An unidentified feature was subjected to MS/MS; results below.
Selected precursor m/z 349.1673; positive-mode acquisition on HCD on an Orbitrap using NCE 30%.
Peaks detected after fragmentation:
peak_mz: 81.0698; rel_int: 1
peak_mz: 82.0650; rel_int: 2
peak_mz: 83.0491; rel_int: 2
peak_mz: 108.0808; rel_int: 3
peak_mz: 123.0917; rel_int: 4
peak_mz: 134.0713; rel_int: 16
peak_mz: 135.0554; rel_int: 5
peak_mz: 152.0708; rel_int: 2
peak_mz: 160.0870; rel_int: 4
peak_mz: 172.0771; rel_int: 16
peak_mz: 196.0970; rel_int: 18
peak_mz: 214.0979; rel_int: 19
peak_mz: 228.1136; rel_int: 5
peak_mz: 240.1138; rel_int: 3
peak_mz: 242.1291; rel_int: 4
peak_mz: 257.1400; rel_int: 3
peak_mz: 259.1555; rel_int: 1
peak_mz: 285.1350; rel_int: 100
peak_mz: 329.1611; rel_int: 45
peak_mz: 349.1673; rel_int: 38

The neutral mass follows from [M+H]+ as 349.1673 - 1.0073 = 348.1600 Da.
Even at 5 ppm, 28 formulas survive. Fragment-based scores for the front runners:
C17H21FN4O3 +0.7 ppm, 100%
C10H21FN10OS -1.2 ppm, 100%
C11H22FN8O2P +3.7 ppm, 93%
Parsimony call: C17H21FN4O3 (+0.7 ppm, RDBE 9) beats C10H21FN10OS, which covers the fragments equally but needs more heteroatom kinds.
Explaining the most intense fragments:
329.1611 C17H21N4O3+, loss of hydrogen fluoride (FH)
285.1350 C15H17N4O2+, loss of C2H5FO
214.0979 C12H12N3O+, loss of C5H10FNO2
172.0771 C8H11FNO2+, loss of C9H11N3O
134.0713 C7H8N3+, loss of C10H14FNO3
Each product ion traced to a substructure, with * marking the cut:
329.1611 *CCOC(=O)N1CCC(Cc2nc(-c3cccc(C)n3)no2)CC1
285.1350 *C(=O)N1CCC(Cc2nc(-c3cccc(C)n3)no2)CC1
172.0771 *C1CCN(C(=O)OCCF)CC1
Everything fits Cc1cccc(-c2noc(CC3CCN(C(=O)OCCF)CC3)n2)n1, a C17H21FN4O3 molecule.
